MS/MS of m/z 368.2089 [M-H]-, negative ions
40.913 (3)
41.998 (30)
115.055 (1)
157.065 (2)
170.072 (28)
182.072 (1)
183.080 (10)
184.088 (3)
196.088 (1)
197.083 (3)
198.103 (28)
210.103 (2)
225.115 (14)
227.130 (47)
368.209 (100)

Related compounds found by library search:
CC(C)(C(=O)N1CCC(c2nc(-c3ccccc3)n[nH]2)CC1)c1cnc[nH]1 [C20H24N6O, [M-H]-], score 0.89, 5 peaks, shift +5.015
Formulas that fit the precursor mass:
C20H27N5O2 (-0.8 ppm), C15H28ClN9 (+1.5 ppm), C12H29ClFN9O (-1.6 ppm), C14H33Cl2N7 (-3.4 ppm), C13H32FN7S2 (+4.6 ppm); 16 CHNOPSFCl formulas within 5 ppm
State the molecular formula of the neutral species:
C20H27N5O2
State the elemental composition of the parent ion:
C20H26N5O2-
Top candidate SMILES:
CN(C(=O)N1CCC(c2nc(-c3ccccc3)n[nH]2)CC1)C1CCOCC1
Instrument:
Orbitrap ID-X, MSn scans merged into one pseudo-MS2
Collision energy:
stepped or merged NCE 20/40/60
